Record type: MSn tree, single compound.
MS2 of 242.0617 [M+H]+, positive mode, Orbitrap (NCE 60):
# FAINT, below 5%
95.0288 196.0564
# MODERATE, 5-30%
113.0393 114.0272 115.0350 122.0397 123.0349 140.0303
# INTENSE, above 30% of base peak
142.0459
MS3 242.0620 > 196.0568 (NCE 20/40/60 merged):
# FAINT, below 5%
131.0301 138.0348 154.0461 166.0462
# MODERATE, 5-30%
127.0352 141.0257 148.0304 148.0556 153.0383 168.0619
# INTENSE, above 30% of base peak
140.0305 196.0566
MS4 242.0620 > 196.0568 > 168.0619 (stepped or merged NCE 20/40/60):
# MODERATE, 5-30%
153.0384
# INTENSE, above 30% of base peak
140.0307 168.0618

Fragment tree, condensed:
C11H10F2NO3+ -(CH2O2)-> C10H8F2NO+ -(CO)-> C9H8F2N+
Proposed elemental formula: C11H9F2NO3
Compound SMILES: O=C(O)C1CC(=O)N(c2ccc(F)cc2F)C1
